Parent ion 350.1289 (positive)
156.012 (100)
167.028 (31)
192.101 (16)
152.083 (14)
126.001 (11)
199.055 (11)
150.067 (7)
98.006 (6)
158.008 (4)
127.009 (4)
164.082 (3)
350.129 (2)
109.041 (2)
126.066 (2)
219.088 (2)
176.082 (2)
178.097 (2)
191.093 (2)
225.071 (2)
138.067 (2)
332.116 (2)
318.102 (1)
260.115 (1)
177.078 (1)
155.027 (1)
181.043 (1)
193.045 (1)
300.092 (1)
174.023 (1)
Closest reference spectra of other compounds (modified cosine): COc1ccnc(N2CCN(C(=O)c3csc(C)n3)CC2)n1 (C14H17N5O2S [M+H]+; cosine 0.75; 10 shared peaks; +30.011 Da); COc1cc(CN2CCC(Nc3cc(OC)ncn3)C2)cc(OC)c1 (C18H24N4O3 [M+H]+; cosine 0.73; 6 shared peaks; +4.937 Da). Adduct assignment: [M+H]+. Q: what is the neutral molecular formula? C15H19N5O3S. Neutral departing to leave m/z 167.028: C8H13N3O2. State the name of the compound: 4-methoxy-2-{4-[2-(methoxymethyl)-1,3-thiazole-4-carbonyl]piperazin-1-yl}pyrimidine. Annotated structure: COCc1nc(C(=O)N2CCN(c3nccc(OC)n3)CC2)cs1. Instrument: Bruker timsTOF Pro 2. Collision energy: 40 eV. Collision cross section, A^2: 173.0.
